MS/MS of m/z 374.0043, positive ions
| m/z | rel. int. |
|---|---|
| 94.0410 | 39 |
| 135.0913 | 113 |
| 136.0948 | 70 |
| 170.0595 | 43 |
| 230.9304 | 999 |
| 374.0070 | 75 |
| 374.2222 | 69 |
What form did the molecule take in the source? [M+H]+. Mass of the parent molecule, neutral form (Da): 372.9964. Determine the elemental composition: C17H12INO. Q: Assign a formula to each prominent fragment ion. 230.9304 C7H4IO+, 170.0595 C11H8NO+. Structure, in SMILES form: O=C(c1ccc(I)cc1)c1c[nH]cc1-c1ccccc1. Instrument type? Orbitrap ID-X. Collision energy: NCE 20/30/60 merged.
